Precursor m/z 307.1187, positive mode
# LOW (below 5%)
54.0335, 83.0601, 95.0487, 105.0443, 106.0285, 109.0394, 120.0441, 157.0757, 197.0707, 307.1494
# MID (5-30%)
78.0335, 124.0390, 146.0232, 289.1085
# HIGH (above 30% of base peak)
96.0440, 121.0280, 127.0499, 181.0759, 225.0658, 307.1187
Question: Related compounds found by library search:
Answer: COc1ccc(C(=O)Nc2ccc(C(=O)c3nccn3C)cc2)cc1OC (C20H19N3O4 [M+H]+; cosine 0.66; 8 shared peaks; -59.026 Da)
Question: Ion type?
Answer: [M+H]+
Question: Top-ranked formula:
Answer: C17H14N4O2
Question: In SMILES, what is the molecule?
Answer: Cn1ccnc1C(=O)c1ccc(NC(=O)c2ccccn2)cc1
Question: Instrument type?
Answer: Orbitrap ID-X
Question: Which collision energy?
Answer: stepped or merged NCE 20/30/60
